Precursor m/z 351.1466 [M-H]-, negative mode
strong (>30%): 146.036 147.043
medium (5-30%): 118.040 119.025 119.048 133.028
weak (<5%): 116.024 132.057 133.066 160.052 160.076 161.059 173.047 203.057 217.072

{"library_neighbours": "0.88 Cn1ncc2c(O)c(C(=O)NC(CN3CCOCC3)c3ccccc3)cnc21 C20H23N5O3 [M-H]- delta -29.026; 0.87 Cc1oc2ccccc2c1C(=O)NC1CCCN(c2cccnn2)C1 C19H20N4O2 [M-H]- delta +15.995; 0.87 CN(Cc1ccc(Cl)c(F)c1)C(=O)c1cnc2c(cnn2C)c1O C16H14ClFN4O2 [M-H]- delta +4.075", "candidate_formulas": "C19H20N4O3 (+1.0 ppm), C12H20N10OS (-1.0 ppm), C18H24O7 (+4.8 ppm), C19H23ClF2N2 (+5.9 ppm), C17H27F3S2 (+9.2 ppm); 60 CHNOPSFCl formulas within 10 ppm", "formula": "C19H20N4O3", "smiles": "COc1ccccc1C1CCCN1C(=O)c1cnc2c(cnn2C)c1O", "instrument": "Bruker timsTOF Pro 2", "collision_energy": "60 eV", "ccs": "186.2"}
